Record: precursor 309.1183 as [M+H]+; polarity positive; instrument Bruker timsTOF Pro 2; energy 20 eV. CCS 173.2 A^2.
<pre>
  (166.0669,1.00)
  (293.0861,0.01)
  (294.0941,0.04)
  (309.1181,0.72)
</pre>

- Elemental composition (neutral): C14H17FN4OS
- Exercise: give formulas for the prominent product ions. 294.0941 C13H15FN4OS+, 166.0669 C9H9FNO+
- Enter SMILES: CC(C)c1nnc(NC(=O)c2ccc(N(C)C)c(F)c2)s1
